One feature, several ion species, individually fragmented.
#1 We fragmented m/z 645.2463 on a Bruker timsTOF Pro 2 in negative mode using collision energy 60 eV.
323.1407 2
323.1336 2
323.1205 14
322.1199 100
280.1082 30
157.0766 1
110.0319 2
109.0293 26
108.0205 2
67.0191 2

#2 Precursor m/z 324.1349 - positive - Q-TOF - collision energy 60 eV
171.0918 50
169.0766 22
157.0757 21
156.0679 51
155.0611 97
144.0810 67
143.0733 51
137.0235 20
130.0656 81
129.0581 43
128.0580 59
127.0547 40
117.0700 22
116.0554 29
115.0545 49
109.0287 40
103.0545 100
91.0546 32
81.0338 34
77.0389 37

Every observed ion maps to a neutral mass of 323.1268 from 645.2463 as [2M-H]-; 323.1276 from 324.1349 as [M+H]+.
- What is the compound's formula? C18H17N3O3
- What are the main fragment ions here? from the [M+H]+ precursor, 171.0918 C11H11N2+, 156.0679 C10H8N2+, 155.0611 C10H7N2+, 109.0287 C6H5O2+, 77.0389 C6H5+
- Putative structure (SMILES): O=C(NCc1cccc(-c2cnn(C)c2)c1)c1cc(O)cc(O)c1
